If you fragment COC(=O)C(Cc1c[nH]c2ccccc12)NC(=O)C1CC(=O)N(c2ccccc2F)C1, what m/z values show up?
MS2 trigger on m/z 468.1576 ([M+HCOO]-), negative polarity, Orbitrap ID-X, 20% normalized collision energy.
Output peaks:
| m/z | rel. int. | ion |
|---|---|---|
| 170.044 | 100 | C7H8NO4- |
| 299.102 | 50 | C16H15N2O4- |
| 293.092 | 39 |  |
| 261.066 | 16 |  |
| 422.150 | 16 | C23H21FN3O4- |
| 98.024 | 11 | C4H4NO2- |
| 124.039 | 4 | C6H6NO2- |
| 138.019 | 3 |  |
